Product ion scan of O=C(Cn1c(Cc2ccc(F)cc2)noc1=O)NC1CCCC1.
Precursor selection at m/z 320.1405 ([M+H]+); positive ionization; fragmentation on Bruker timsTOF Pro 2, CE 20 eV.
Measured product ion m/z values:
M/Z = 163.0673,252.0784,191.0625,207.0573,320.1410,235.0521,208.0889,109.0455
Rel. Int. = 100,49,41,25,25,24,9,8
CCS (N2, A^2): 166.8
